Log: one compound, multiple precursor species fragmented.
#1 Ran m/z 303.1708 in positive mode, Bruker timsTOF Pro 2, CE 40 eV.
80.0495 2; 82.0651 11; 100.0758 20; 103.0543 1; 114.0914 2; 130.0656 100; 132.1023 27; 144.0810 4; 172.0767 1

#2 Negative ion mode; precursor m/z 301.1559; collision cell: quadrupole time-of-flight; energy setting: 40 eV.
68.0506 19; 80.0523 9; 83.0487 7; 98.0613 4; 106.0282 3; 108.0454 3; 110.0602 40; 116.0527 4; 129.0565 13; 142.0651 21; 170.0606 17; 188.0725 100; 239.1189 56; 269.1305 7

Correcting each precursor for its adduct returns 302.1635 from 303.1708 as [M+H]+; 302.1632 from 301.1559 as [M-H]-.
formula: C17H22N2O3
fragments: from the [M+H]+ precursor, 144.0810 C10H10N+, 132.1023 C6H14NO2+, 130.0656 C9H8N+, 100.0758 C5H10NO+, 82.0651 C5H8N+
smiles: COC1CC(CO)N(C(=O)CCc2ccc3[nH]ccc3c2)C1
